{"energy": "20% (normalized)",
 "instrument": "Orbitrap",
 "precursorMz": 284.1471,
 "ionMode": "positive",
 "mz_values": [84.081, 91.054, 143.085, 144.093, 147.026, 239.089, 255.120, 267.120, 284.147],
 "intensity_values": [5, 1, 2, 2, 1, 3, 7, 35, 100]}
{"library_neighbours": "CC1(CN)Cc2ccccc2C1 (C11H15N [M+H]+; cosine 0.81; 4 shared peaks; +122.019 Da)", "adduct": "[M+H]+", "neutral_mass": "283.1395", "candidate_formulas": "C18H21NS (+1.2 ppm), C10H25N3O2S2 (+3.5 ppm), C9H22ClN5O3 (-4.6 ppm); 8 CHNOPSFCl formulas within 5 ppm", "formula": "C18H21NS", "fragments": "267.120 C18H19S+; 255.120 C17H19S+; 84.081 C5H10N+", "groups": "secondary amine, benzene ring, piperidine", "smiles": "Cc1ccc(Sc2ccccc2C2CCNCC2)cc1", "name": "Tedatioxetine"}
